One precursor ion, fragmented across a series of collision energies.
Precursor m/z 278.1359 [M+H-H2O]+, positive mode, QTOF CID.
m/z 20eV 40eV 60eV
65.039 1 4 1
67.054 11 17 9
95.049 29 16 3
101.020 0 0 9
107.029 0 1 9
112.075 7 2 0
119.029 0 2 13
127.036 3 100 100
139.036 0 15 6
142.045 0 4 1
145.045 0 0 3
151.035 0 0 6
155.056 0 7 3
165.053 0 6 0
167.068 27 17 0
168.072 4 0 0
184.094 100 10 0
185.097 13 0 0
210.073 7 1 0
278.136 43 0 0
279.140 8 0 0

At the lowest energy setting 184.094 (C10H12F2N+) is the base peak; at the highest, 127.036 (C7H5F2+) is.
FRAGMENTS	184.094 C10H12F2N+, 167.068 C10H9F2+, 139.036 C8H5F2+, 127.036 C7H5F2+, 119.029 C8H4F+, 95.049 C6H7O+, 67.054 C5H7+
FORMULA	C16H19F2NO2
SMILES	O=C(NCC1(c2ccc(F)cc2F)CC1)C1(O)CCCC1
